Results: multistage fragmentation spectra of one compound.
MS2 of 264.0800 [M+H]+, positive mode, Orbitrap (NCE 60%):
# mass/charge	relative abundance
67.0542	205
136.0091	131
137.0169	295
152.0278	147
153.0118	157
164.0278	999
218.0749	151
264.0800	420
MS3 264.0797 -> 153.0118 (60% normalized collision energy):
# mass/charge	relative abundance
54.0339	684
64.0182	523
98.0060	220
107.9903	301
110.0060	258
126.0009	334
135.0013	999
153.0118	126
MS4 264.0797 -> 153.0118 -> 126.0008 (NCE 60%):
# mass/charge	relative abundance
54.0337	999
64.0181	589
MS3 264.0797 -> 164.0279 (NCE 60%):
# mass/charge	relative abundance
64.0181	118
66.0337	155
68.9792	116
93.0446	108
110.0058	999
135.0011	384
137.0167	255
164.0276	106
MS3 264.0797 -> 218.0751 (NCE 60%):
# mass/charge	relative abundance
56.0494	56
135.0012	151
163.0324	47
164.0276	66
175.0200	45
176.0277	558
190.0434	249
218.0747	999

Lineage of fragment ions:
C12H14N3O2S+ -(C5H8O2)-> C7H6N3S+
C12H14N3O2S+ -(CH2O2)-> C11H12N3S+
1. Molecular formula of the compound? C12H13N3O2S
2. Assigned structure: s1ccc2c(N3CCCC(C(=O)O)C3)ncnc12
